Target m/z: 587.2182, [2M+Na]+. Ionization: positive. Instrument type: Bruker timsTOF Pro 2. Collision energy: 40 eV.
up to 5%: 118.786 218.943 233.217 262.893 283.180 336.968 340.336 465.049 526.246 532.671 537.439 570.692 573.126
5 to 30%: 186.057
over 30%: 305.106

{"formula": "C12H18N4O2S", "smiles": "S(=O)(=O)(CC)NC(c1nnc2ccccn12)C(C)C", "name": "N-(2-methyl-1-{[1,2,4]triazolo[4,3-a]pyridin-3-yl}propyl)ethane-1-sulfonamide"}
